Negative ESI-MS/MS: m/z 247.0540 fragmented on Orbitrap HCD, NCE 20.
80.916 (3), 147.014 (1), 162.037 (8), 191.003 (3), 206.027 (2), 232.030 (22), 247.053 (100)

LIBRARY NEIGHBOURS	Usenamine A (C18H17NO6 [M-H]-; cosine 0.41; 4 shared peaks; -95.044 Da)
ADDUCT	[M-H]-
NEUTRAL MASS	248.0619
CANDIDATE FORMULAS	C10H14FO4P (-0.4 ppm), C12H12N2O2S (-2.7 ppm), C10H6F2N6 (-3.7 ppm), C13H13O3P (+4.2 ppm); 15 CHNOPSFCl formulas within 5 ppm
FORMULA	C12H12N2O2S
FRAGMENTS	232.030 C11H8N2O2S-
GROUPS	ketone; thioether; benzene ring; imidazole
SMILES	CSc1ccc(C(=O)c2[nH]c(=O)[nH]c2C)cc1
NAME	Enoximone
